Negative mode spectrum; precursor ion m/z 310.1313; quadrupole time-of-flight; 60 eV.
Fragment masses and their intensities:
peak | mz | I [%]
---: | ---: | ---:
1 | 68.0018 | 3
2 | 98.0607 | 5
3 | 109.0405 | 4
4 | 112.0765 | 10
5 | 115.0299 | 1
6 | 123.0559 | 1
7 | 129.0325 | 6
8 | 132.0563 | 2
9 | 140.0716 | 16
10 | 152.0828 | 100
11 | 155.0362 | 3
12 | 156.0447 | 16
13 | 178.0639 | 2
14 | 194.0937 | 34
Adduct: [M-H]-
Formula: C16H17N5O2
Smiles: CC(=O)N1CCC(C)(c2nc(-c3nccc4[nH]ccc34)no2)C1
